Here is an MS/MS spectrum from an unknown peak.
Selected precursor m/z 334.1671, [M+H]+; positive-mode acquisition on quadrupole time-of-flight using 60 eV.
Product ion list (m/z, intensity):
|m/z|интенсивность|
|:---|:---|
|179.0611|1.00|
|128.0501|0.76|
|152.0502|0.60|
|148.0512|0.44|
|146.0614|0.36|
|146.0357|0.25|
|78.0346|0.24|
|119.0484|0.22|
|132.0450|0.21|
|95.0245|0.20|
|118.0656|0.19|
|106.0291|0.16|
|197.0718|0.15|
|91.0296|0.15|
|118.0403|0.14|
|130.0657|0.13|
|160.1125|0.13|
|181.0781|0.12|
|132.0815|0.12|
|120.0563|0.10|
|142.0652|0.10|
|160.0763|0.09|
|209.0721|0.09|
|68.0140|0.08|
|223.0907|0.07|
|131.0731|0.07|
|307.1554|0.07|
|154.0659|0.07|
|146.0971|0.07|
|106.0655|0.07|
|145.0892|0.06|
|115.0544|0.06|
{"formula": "C19H19N5O", "smiles": "CC1CCCN(C(=O)c2ccc(-n3cncn3)nc2)c2ccccc21", "name": "5-methyl-1-[6-(1H-1,2,4-triazol-1-yl)pyridine-3-carbonyl]-2,3,4,5-tetrahydro-1H-1-benzazepine"}
